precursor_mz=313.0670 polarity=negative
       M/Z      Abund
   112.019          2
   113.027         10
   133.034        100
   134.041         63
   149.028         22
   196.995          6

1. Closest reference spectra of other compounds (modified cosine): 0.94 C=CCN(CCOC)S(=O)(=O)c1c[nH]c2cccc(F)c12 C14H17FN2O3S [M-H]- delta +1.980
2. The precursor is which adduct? [M-H]-
3. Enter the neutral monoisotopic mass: 314.0737
4. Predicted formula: C13H15FN2O4S
5. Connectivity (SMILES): COC(=O)C(C)N(C)S(=O)(=O)c1c[nH]c2cccc(F)c12
6. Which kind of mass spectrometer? Bruker timsTOF Pro 2
7. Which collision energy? 40 eV
8. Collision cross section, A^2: 171.6
